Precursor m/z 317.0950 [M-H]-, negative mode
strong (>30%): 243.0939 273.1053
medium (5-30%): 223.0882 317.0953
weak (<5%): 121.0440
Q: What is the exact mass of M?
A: 318.1016
Q: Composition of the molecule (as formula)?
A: C16H15FN2O4
Q: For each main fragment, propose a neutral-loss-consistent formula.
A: 273.1053 C15H14FN2O2-; 243.0939 C14H12FN2O-; 223.0882 C14H11N2O-; 121.0440 C8H6F-
Q: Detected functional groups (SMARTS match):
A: carboxylic acid; amide; methoxy; benzene ring; pyridine; aryl fluoride
Q: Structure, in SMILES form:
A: COc1ccc(C(C)NC(=O)c2ccnc(C(=O)O)c2)cc1F
Q: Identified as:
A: 4-{[1-(3-fluoro-4-methoxyphenyl)ethyl]carbamoyl}pyridine-2-carboxylic acid
Q: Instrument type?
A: Bruker timsTOF Pro 2
Q: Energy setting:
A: 20 eV
Q: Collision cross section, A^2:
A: 187.4
